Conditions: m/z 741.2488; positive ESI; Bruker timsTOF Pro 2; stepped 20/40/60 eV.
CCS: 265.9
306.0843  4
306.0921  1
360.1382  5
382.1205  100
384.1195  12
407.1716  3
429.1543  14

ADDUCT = [2M+Na]+
NEUTRAL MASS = 359.1304
FORMULA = C18H21N3O3S
SMILES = Cc1ccc(-c2nc(C)c(C(=O)N3CCOC(C(N)=O)C3)s2)c(C)c1
